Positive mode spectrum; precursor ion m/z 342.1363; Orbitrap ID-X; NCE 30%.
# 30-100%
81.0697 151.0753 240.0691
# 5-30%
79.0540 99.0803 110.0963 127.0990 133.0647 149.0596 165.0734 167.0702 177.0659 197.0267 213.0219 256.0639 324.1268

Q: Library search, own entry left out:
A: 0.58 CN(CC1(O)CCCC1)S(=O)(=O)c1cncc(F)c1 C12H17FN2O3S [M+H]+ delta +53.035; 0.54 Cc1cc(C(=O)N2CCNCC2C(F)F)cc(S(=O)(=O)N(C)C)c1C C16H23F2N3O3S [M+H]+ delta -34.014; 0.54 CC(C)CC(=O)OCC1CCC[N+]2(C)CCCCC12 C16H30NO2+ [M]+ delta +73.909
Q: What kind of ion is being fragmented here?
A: [M+H]+
Q: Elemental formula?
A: C16H23NO5S
Q: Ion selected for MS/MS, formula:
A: C16H24NO5S+
Q: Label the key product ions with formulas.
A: 240.0691 C11H14NO3S+, 151.0753 C9H11O2+, 81.0697 C6H9+
Q: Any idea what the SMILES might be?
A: Cc1cc(C(=O)O)cc(S(=O)(=O)N(C)CC2CCCOC2)c1C
